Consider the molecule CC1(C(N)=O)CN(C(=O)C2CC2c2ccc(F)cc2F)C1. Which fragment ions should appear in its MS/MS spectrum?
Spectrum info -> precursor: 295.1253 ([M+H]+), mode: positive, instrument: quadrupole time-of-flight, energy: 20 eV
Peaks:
295.1259 61 C15H17F2N2O2+
278.1008 3 C15H14F2NO2+
250.1047 3 C14H14F2NO+
210.0737 2 C11H10F2NO+
181.0466 100 C10H7F2O+
163.0361 3 C10H5F2+
153.0516 10 C9H7F2+
141.0663 3 C6H9N2O2+
116.0709 4
115.0871 57 C5H11N2O+
86.0605 4 C4H8NO+
